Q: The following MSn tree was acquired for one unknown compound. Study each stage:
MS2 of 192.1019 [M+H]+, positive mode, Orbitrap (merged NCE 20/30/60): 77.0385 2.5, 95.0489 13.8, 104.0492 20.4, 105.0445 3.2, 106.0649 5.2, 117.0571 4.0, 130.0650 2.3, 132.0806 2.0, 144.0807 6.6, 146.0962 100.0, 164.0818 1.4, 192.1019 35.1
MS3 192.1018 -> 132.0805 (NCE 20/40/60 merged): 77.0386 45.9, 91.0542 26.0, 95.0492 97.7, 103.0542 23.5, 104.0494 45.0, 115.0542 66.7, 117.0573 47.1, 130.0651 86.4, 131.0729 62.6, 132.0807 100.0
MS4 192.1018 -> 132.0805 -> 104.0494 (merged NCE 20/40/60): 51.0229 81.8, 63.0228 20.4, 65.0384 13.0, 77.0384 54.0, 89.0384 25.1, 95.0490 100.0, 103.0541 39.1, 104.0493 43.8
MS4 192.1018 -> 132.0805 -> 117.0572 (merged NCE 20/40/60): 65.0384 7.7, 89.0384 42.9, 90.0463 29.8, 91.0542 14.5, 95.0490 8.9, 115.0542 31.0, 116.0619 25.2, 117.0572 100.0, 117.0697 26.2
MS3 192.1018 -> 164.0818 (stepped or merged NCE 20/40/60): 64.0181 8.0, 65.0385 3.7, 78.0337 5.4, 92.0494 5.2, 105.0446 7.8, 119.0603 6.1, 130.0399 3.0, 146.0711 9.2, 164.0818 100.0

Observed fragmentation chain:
C11H14NO2+ -(C2H4O2)-> C9H10N+ -(C2H4)-> C7H6N+
C11H14NO2+ -(C2H4O2)-> C9H10N+ -(CH3)-> C8H7N+
1. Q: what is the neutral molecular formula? C11H13NO2
2. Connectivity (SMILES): C1CC(C(=O)O)N(c2ccccc2)C1
